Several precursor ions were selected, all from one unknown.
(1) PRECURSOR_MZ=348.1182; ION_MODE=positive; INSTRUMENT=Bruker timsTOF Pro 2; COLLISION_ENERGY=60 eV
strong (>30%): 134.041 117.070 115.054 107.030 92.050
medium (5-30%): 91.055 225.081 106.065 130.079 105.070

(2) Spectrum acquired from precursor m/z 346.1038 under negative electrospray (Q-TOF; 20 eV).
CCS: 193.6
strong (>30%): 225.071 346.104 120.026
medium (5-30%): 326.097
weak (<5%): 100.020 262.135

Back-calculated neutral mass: 347.1109 from 348.1182 as [M+H]+; 347.1111 from 346.1038 as [M-H]-.
What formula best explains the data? C17H18FN3O2S. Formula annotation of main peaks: from the [M-H]- precursor, 326.097 C17H16N3O2S-; 225.071 C10H13N2O2S-; 120.026 C7H3FN-. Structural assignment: CC(C)NS(=O)(=O)c1ccc(NCc2cc(C#N)ccc2F)cc1.
